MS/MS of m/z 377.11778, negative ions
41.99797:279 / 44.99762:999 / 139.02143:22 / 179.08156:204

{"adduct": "[M+HCOO]-", "formula": "C17H20N2O3S", "fragments": "41.99797 CNO-", "groups": "ketone; urea; benzene ring; thiophene", "smiles": "O(CC)c1ccc(NC(=O)NCCc2ccc(C(C)=O)s2)cc1", "instrument": "Orbitrap ID-X", "collision_energy": "20% (normalized)"}
